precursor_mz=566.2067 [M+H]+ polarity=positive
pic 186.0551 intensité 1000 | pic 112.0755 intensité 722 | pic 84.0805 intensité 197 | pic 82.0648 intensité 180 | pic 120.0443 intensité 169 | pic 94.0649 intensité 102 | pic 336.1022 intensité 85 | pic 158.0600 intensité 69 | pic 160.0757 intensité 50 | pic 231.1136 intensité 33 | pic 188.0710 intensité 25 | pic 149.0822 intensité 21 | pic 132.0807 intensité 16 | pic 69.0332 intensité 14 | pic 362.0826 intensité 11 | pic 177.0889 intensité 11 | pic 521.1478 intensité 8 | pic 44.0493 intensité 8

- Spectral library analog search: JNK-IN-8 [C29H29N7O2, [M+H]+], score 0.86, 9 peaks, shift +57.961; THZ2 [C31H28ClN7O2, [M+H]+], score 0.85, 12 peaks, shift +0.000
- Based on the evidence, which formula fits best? C31H28ClN7O2
- Which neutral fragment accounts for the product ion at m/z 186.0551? C20H21ClN6
- SMILES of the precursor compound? CN(C)CC=CC(=O)Nc1ccc(C(=O)Nc2cccc(Nc3ncc(Cl)c(-c4c[nH]c5ccccc45)n3)c2)cc1
- Known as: THZ1
- Instrument: Orbitrap ID-X
- Energy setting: 45% (normalized)
